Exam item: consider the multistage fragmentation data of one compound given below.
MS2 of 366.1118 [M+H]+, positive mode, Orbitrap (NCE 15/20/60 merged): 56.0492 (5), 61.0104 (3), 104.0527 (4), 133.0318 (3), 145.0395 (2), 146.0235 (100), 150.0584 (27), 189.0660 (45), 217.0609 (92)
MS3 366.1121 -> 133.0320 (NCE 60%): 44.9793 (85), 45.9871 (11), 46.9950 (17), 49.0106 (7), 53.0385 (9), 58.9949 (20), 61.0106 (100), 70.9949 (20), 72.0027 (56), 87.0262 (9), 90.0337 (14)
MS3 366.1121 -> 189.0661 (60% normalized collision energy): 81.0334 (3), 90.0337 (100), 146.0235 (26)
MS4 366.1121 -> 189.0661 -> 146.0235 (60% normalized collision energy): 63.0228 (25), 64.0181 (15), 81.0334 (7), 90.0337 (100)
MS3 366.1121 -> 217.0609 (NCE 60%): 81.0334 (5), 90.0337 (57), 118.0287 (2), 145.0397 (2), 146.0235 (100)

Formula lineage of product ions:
C16H20N3O5S+ -(C11H11N3O3)-> C5H9O2S+
C16H20N3O5S+ -(C6H11NO3S)-> C10H9N2O2+ -(C2H5N)-> C8H4NO2+
C16H20N3O5S+ -(C5H11NO2S)-> C11H9N2O3+
formula: C16H19N3O5S
smiles: CSCCC(NC(=O)C(C)n1c(=O)[nH]c2ccccc2c1=O)C(=O)O
name: EiM07-17664
